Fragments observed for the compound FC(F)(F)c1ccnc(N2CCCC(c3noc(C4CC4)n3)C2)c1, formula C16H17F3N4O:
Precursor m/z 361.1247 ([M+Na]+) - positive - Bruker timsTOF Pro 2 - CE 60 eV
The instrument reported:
<mz_array>75.064 89.049 126.014 147.096</mz_array>
<intensity_array>108 49 999 133</intensity_array>
